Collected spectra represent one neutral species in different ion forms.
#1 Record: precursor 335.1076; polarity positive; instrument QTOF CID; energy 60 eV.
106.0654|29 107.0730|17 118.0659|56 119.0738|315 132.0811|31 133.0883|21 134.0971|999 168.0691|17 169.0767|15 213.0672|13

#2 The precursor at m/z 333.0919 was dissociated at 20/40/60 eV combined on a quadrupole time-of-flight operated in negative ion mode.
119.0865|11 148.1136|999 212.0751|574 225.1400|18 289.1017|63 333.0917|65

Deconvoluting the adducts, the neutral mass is 334.1003 from 335.1076 as [M+H]+, 334.0992 from 333.0919 as [M-H]-.
Formula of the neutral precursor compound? C16H18N2O4S. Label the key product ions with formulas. from the [M+H]+ precursor, 134.0971 C9H12N+; 132.0811 C9H10N+. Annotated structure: c1(C(C)C)ccc(N(C)S(=O)(=O)c2cc(C(=O)O)ccn2)cc1. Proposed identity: 2-{methyl[4-(propan-2-yl)phenyl]sulfamoyl}pyridine-4-carboxylic acid.
